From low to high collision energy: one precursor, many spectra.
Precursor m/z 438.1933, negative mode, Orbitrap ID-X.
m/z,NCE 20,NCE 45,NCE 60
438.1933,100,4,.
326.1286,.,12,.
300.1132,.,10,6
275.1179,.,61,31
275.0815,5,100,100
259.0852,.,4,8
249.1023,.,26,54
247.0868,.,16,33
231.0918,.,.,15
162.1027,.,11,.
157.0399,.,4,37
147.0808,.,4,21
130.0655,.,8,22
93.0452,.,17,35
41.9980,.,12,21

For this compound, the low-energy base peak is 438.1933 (C26H24N5O2-) and the high-energy base peak is 275.0815 (C17H11N2O2-).
1. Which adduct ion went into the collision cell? [M-H]-
2. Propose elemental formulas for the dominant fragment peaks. 326.1286 C21H16N3O-; 300.1132 C19H14N3O-; 275.0815 C17H11N2O2-; 249.1023 C16H13N2O-; 247.0868 C16H11N2O-; 231.0918 C16H11N2-; 162.1027 C9H12N3-; 157.0399 C9H5N2O-
3. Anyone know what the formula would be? C26H25N5O2
4. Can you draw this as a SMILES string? Cc1cccc(C(=O)Nc2c(C(=O)N3CCN(c4ccccn4)CC3)[nH]c3ccccc23)c1
